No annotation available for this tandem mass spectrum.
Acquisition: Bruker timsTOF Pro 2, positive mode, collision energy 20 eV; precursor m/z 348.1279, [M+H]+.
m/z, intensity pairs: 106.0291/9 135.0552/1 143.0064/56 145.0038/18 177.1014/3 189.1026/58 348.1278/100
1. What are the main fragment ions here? 189.1026 C11H13N2O+, 143.0064 C7H5ClF+, 106.0291 C6H4NO+
2. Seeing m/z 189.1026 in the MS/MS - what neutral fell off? C7H7ClFN
3. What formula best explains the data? C18H19ClFN3O
4. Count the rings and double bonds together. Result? 10
5. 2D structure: O=C(c1ccncc1)N1CCC(NCc2ccc(Cl)c(F)c2)CC1
